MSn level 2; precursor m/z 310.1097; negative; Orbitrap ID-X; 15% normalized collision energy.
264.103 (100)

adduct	[M+HCOO]-
candidate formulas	C14H16FNO3 (+0.3 ppm), C12H18F3NS (+1.1 ppm), C9H17ClFN5O (+3.5 ppm), C17H15NO2 (+4.6 ppm); 10 CHNOPSFCl formulas within 5 ppm
formula	C14H16FNO3
precursor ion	C15H17FNO5-
fragments	264.103 C14H15FNO3-
groups	carboxylic acid; amide; benzene ring; aryl fluoride
smiles	Cc1ccc(F)cc1C(=O)NC1CCC(C(=O)O)C1
